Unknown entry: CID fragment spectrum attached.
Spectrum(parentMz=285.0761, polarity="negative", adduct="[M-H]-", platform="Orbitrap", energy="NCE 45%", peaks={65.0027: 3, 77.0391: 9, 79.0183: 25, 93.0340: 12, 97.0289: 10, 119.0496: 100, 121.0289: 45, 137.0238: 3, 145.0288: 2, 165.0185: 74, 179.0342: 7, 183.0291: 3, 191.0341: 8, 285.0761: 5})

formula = C16H14O5
name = Poriol
smiles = Cc1c(O)cc2c(c1O)C(=O)CC(c1ccc(O)cc1)O2
reported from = Pinus morrisonicola
